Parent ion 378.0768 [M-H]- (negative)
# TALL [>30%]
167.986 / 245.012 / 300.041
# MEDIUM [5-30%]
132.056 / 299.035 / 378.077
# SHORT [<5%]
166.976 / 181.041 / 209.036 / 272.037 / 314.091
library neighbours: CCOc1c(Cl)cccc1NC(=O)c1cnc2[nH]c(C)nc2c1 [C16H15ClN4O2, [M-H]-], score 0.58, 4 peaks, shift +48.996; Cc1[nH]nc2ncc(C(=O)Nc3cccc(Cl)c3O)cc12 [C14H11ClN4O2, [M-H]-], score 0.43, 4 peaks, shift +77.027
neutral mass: 379.0836
candidate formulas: C19H14ClN5O2 (+1.3 ppm), C16H15ClFN5O3 (-1.8 ppm), C9H21Cl2FN7O2P (-3.9 ppm), C14H22ClF4NS2 (+5.9 ppm); 140 CHNOPSFCl formulas within 10 ppm
formula: C19H14ClN5O2
groups: amide, benzene ring, pyridine, pyrazole, aryl chloride
name: N-[3-chloro-4-(pyridin-4-yloxy)phenyl]-3-methyl-2H-pyrazolo[3,4-b]pyridine-5-carboxamide
smiles: Cc1[nH]nc2ncc(C(=O)Nc3ccc(Oc4ccncc4)c(Cl)c3)cc12
instrument: Bruker timsTOF Pro 2
collision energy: 40 eV
ccs: 216.3
